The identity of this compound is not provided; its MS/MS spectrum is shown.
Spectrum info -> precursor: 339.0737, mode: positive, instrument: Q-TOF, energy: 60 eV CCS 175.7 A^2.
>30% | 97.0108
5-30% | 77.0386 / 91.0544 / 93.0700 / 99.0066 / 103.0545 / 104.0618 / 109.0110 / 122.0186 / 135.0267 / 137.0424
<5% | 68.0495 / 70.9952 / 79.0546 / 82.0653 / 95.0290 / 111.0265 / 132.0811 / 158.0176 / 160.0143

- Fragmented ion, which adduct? [M+H]+
- Monoisotopic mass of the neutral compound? 338.0656
- Assign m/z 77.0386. C6H5+
- Which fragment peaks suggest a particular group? 77.0386 = phenyl
- MolecularFormula: C16H16ClFN2OS
- SMILES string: O=C(CN1CCCC1c1cccs1)Nc1ccc(F)cc1Cl
